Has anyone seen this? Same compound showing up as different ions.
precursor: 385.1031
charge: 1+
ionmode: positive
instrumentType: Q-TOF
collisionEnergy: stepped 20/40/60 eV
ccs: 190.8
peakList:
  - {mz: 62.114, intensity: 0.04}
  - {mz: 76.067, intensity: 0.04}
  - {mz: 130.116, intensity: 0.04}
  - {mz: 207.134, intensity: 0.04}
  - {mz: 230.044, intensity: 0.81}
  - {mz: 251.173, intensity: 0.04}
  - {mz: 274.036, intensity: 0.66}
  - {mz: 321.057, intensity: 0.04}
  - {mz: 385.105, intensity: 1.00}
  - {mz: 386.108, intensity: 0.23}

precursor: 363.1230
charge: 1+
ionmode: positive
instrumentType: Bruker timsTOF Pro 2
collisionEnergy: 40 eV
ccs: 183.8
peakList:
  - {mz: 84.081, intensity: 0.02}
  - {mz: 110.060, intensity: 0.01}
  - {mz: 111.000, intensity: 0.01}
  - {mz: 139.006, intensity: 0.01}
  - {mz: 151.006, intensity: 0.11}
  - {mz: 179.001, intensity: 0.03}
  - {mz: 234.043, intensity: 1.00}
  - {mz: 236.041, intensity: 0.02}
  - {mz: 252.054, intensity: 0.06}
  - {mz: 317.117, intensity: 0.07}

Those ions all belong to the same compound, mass 362.1139 from 385.1031 as [M+Na]+, 362.1157 from 363.1230 as [M+H]+.
1. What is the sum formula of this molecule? C17H19ClN4O3
2. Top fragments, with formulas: from the [M+Na]+ precursor, 230.044 C10H10ClN3Na+
3. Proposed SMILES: CCc1nc(C(=O)N2CCCCC2C(=O)O)nn1-c1ccccc1Cl
